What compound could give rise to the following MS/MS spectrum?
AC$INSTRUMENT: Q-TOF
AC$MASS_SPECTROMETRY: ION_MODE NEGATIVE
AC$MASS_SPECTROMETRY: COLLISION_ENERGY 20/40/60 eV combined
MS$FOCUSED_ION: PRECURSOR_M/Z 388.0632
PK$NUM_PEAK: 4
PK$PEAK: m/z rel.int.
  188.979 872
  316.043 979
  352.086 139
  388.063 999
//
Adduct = [M-H]-
Neutral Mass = 389.0700
Precursor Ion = C16H19ClNO6S-
Fragments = 352.086 C16H18NO6S-, 316.043 C13H15ClNO4S-, 188.979 C7H6ClO2S-
Neutral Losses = ClH (hydrogen chloride) to 352.086
Formula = C16H20ClNO6S
Rdbe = 7
Groups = carboxylic acid, amide, sulfone, benzene ring, aryl chloride
Smiles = CS(=O)(=O)c1ccc(Cl)c(C(=O)N(CCC(=O)O)CC2CCCO2)c1
